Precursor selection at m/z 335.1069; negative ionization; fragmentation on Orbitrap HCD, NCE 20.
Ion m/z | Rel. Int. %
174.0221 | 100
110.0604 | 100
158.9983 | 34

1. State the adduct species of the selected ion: [M-H]-
2. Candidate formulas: C16H20N2O4S (-0.6 ppm), C19H16F4O (+1.3 ppm), C14H14F2N6O2 (-1.3 ppm), C11H21ClN6O2S (+1.9 ppm), C9H23ClFN4O4P (+3.7 ppm); 42 CHNOPSFCl formulas within 5 ppm
3. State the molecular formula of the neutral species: C16H20N2O4S
4. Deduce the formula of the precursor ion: C16H19N2O4S-
5. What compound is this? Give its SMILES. CN(C)S(=O)(=O)c1ccc(C(=O)NCCCc2ccccc2)o1
